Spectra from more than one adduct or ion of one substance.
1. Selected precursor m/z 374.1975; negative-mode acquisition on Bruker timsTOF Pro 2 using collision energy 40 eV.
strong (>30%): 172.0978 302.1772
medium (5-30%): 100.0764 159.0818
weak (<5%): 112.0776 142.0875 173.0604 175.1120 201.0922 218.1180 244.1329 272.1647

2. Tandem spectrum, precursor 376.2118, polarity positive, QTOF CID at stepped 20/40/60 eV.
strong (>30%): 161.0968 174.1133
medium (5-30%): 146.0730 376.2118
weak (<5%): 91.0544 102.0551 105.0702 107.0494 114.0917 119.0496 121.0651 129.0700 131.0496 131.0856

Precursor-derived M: 375.2048 from 374.1975 as [M-H]-; 375.2045 from 376.2118 as [M+H]+.
{"formula": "C21H29NO5", "fragments": "from the [M-H]- precursor, 302.1772 C18H24NO3-; 201.0922 C13H13O2-; 172.0978 C8H14NO3-; 159.0818 C11H11O-; 100.0764 C5H10NO-", "smiles": "COc1ccc2c(c1)CCCC2CC(=O)N(CCC(=O)O)C1CCOCC1"}
